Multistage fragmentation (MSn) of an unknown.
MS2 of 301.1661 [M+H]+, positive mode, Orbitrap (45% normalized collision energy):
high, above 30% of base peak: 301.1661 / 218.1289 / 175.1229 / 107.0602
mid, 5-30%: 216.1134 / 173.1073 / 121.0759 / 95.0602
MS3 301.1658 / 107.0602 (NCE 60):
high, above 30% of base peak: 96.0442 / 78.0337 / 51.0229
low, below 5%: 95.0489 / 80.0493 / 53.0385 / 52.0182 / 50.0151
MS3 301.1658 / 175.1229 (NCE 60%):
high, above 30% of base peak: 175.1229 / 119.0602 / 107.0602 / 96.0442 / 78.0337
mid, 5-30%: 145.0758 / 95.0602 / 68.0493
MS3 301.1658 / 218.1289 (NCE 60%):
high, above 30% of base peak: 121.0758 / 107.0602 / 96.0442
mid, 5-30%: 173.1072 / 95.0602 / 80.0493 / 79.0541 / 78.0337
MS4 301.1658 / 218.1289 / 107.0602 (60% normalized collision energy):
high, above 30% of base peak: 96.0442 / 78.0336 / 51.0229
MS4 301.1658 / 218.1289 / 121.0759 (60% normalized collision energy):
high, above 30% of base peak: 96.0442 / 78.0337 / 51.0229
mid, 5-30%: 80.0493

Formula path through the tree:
C16H21N4O2+, minus C10H14N2O2 gives C6H7N2+
C16H21N4O2+, minus C5H6N2O2 gives C11H15N2+
C16H21N4O2+, minus C4H5NO gives C12H16N3O+, minus C6H9NO gives C6H7N2+
C16H21N4O2+, minus C4H5NO gives C12H16N3O+, minus C5H7NO gives C7H9N2+
Molecular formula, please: C16H20N4O2. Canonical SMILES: Cc1cc(C(=O)NCC2CCN(c3ccccn3)CC2)no1.
